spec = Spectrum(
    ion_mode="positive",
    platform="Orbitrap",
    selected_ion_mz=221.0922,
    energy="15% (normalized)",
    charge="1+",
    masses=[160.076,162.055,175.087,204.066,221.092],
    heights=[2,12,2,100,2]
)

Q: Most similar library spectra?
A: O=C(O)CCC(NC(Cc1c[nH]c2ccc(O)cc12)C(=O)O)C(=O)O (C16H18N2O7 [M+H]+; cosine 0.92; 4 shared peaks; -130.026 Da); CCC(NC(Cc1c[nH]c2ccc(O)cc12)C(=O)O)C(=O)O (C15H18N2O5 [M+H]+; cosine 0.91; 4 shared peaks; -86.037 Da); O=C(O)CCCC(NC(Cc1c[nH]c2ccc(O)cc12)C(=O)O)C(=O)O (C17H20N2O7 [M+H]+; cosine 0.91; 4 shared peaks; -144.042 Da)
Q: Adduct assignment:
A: [M+H]+
Q: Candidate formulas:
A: C11H12N2O3 (+0.6 ppm), C9H14F2N2S (+1.6 ppm), C6H13ClN6O (+4.5 ppm), C8H13FN2O4 (-4.6 ppm)
Q: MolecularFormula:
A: C11H12N2O3
Q: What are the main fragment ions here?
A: 204.066 C11H10NO3+
Q: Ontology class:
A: Organoheterocyclic compounds > Indoles and derivatives > Tryptamines and derivatives
Q: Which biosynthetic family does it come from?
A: Amino acids and Peptides / Small peptides / Aminoacids
Q: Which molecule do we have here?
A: 5-hydroxy-L-tryptophan
Q: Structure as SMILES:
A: NC(Cc1c[nH]c2ccc(O)cc12)C(=O)O
